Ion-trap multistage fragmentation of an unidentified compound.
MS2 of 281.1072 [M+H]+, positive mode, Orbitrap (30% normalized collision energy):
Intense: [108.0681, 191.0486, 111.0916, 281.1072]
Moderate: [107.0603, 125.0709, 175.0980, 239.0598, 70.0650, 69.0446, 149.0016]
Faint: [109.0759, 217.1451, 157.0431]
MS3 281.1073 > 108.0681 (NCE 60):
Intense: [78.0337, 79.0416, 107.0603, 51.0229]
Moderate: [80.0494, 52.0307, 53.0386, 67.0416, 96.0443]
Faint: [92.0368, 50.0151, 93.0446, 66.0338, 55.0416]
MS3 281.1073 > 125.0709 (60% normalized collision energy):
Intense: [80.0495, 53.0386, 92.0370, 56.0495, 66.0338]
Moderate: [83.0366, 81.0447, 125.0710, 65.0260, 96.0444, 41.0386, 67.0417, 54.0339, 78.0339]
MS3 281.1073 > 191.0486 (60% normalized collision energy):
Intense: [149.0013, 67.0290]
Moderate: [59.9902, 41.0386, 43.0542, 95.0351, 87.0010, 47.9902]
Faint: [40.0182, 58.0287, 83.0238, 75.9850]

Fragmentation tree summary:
C12H17N4O2S+ -(C6H9N2O2S)-> C6H8N2+
Question: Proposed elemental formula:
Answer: C12H16N4O2S
Question: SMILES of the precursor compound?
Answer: CC(C)n1cnc(S(=O)(=O)N(C)c2cccnc2)c1
